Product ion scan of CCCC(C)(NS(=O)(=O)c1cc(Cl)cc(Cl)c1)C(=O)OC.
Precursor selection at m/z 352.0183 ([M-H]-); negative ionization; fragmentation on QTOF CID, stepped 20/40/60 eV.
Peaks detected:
352.0186 100 C13H16Cl2NO4S-
291.9973 48 C11H12Cl2NO2S-
158.9778 41
187.0090 18
208.9238 10 C6H3Cl2O2S-
144.9617 9 C6H3Cl2-
319.9928 9 C12H12Cl2NO3S-
256.0303 4
248.9423 4
212.9744 3
228.0348 2
169.9579 2
CCS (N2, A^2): 173.4
